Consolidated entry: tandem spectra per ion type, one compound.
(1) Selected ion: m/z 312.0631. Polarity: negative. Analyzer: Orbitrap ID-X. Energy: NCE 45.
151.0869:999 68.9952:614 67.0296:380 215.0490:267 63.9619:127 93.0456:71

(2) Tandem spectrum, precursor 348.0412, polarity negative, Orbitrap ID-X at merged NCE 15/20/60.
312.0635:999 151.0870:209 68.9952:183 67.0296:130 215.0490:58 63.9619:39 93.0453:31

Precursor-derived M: 313.0704 from 312.0631 as [M-H]-; 313.0718 from 348.0412 as [M+Cl]-.
formula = C10H14F3N3O3S
fragments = from the [M+Cl]- precursor, 312.0635 C10H13F3N3O3S-, 215.0490 C8H11N2O3S-, 151.0870 C8H11N2O-, 68.9952 CF3-, 67.0296 C3H3N2-
smiles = O=S(=O)(NCC(F)(F)F)c1cnn(C2CCOCC2)c1
